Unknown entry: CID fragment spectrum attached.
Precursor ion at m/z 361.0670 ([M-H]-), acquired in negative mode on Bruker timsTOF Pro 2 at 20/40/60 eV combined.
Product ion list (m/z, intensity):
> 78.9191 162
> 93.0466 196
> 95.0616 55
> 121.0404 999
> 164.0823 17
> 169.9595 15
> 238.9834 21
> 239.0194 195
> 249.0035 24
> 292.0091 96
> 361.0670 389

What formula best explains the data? C16H19BrN4O. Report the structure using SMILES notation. Cc1cc(CC(=O)N2CCN(c3cccc(Br)c3)CC2)n[nH]1.
